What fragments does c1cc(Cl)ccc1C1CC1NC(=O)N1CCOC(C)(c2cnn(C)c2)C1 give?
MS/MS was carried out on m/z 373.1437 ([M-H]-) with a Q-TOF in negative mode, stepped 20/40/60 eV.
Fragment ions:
'373.146','1.00'
'192.023','0.98'
'180.115','0.64'
'166.040','0.41'
'123.057','0.33' C6H7N2O-
'150.103','0.31'
'96.045','0.16' C5H6NO-
'123.060','0.08'
'166.046','0.06' C9H9ClN-
'164.026','0.05'
'164.028','0.03' C9H7ClN-
Collision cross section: 192.5
